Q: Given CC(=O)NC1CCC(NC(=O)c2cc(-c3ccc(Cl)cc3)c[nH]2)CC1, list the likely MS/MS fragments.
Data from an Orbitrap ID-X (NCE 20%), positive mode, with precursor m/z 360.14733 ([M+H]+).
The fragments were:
mz[60.04434] = 11 [C2H6NO+]
mz[81.06981] = 5 [C6H9+]
mz[98.09633] = 8 [C6H12N+]
mz[140.10684] = 67 [C8H14NO+]
mz[157.13339] = 15 [C8H17N2O+]
mz[178.04175] = 100 [C10H9ClN+]
mz[183.11275] = 27 [C9H15N2O2+]
mz[204.02110] = 9 [C11H7ClNO+]
mz[221.04764] = 5 [C11H10ClN2O+]
mz[301.11005] = 41 [C17H18ClN2O+]
mz[360.14700] = 6 [C19H23ClN3O2+]
